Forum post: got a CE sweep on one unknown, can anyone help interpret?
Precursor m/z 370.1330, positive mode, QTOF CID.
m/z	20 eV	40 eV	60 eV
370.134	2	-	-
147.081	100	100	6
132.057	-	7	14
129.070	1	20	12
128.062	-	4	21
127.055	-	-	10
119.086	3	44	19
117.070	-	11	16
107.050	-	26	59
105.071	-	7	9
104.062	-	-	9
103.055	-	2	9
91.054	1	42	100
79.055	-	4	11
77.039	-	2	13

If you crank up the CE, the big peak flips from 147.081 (C10H11O+) to 91.054 (C7H7+).
adduct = [M+H]+
fragments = 147.081 C10H11O+; 129.070 C10H9+; 128.062 C10H8+; 119.086 C9H11+; 117.070 C9H9+; 107.050 C7H7O+; 91.054 C7H7+; 79.055 C6H7+
formula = C20H20ClN3O2
smiles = C=CCOc1ccc(CN(C)Cc2cc(=O)n3cc(Cl)ccc3n2)cc1
